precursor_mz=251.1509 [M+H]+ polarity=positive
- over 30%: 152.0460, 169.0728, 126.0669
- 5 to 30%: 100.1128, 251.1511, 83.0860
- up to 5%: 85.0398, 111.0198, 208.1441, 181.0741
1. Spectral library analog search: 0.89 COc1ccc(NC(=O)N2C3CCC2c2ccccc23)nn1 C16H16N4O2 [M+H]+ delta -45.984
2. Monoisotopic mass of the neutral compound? 250.1430
3. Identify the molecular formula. C12H18N4O2
4. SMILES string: CCC1(CNC(=O)Nc2cc(OC)ncn2)CC1
5. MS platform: Bruker timsTOF Pro 2
6. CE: 20 eV
7. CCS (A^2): 161.9
